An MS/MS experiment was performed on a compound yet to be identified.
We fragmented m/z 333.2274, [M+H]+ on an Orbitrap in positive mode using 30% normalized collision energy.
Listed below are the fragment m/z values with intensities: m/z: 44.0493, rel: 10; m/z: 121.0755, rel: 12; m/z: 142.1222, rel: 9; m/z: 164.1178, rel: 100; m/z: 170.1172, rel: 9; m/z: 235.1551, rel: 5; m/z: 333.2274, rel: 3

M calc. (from [M+H]+): 333.2274 - 1.0073 = 332.2201 Da
Mass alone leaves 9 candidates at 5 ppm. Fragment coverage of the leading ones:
C13H29ClN8 -0.7 ppm, 11%
C11H25FN10O +1.3 ppm, 94%
C18H28N4O2 -3.3 ppm, 100%
C16H27F3N4 +4.0 ppm, 84%
C14H24N10 +4.8 ppm, 84%
Chosen: C18H28N4O2. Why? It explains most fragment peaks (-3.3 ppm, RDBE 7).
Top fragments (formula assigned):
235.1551 C12H19N4O+, loss of C6H10O
170.1172 C9H16NO2+, loss of C9H13N3
164.1178 C9H14N3+, loss of C9H15NO2
142.1222 C8H16NO+, loss of C10H13N3O
121.0755 C7H9N2+, loss of C11H20N2O2
44.0493 C2H6N+, loss of C16H23N3O2
The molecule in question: 3,3-DIMETHYL-N-{1-OXO-1-[4-(PYRIDIN-2-YL)PIPERAZIN-1-YL]PROPAN-2-YL}BUTANAMIDE (C18H28N4O2), SMILES CC(NC(=O)CC(C)(C)C)C(=O)N1CCN(c2ccccn2)CC1.
Configuration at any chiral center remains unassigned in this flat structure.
